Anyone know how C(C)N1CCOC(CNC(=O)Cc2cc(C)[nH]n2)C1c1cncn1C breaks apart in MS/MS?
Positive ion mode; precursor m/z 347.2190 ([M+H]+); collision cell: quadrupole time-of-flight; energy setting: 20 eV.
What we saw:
347.2196 | 100 (C17H27N6O2+); 276.1461 | 54 (C13H18N5O2+); 126.0920 | 34 (C7H12NO+); 196.1451 | 33 (C10H18N3O+); 302.1619 | 15 (C15H20N5O2+); 208.1451 | 11 (C11H18N3O+); 251.1509 | 9 (C12H19N4O2+); 125.0718 | 4 (C6H9N2O+)
Collision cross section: 176.8
